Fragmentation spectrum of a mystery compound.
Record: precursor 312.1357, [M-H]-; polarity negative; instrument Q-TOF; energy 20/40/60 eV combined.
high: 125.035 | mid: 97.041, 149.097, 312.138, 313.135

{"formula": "C17H19N3O3", "smiles": "Cn1nc(C(=O)O)cc1C(=O)NC1CC(C)(c2ccccc2)C1"}
